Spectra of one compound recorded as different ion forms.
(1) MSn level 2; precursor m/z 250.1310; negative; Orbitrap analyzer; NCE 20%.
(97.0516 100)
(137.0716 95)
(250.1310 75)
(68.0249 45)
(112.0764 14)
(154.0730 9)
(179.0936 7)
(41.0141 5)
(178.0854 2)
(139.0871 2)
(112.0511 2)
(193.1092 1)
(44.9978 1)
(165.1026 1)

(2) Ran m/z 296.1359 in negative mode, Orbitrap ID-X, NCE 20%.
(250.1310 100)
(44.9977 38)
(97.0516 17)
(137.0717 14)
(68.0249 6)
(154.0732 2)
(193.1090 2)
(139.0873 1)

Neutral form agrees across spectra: 251.1383 from 250.1310 as [M-H]-; 251.1377 from 296.1359 as [M+HCOO]-.
formula	C11H17N5O2
fragments	from the [M-H]- precursor, 179.0936 C8H11N4O-; 154.0730 C5H8N5O-; 112.0764 C6H10NO-; 97.0516 C3H5N4-; 68.0249 C2H2N3-
smiles	CNC(=O)Cn1cnc(NC(=O)CCC2CC2)n1
